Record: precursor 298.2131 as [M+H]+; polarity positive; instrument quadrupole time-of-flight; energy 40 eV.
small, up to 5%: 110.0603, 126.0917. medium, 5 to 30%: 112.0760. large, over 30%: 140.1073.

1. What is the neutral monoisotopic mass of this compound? 297.2052
2. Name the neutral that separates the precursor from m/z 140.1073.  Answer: C7H14N2O2
3. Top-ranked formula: C15H27N3O3
4. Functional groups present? amide; tertiary amine; morpholine
5. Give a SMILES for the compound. CC(C)NC(=O)CCNC(=O)C1(N2CCOCC2)CCC1
